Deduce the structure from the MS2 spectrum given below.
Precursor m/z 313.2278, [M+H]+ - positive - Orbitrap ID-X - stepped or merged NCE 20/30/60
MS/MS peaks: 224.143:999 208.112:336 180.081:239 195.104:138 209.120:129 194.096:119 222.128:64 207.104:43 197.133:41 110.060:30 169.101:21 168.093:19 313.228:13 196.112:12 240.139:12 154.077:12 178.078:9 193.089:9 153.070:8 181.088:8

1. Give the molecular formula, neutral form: C20H28N2O
2. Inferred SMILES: CCc1cccc(CC)c1C(OCCN(C)C)c1ccncc1
